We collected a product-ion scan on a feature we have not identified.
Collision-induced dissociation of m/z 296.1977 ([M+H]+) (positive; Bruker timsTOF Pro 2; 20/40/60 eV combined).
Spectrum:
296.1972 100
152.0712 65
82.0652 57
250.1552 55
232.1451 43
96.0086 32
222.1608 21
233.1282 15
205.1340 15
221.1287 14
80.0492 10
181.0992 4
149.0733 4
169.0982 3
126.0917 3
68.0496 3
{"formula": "C15H25N3O3", "smiles": "CCOC1CN(C(=O)c2coc(C(C)(C)C)n2)CC1CN"}
